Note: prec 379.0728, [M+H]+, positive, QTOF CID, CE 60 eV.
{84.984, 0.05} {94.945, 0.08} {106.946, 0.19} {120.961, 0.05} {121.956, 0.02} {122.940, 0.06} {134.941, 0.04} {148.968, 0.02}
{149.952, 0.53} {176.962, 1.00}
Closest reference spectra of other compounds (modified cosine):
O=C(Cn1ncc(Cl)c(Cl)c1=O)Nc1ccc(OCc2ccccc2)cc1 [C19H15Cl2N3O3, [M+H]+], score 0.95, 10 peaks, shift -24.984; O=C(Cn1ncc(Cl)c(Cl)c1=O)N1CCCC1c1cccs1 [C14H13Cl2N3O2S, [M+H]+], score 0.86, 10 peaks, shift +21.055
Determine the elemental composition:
C17H16Cl2N4O2
Fragment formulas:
176.962 C5H3Cl2N2O+
Which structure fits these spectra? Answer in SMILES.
Cc1cc(C)cc(N(CCC#N)C(=O)Cn2ncc(Cl)c(Cl)c2=O)c1
